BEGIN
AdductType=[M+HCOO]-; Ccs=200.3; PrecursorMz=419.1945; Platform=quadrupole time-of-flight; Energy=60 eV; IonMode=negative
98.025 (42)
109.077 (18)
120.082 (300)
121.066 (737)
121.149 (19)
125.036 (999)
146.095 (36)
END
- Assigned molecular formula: C19H26N4O4
- Detected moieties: amide, urea, benzene ring, piperazine
- Predicted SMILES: Cc1cc(C)cc(OCC(=O)N2CCN(C(=O)C3(NC(N)=O)CC3)CC2)c1
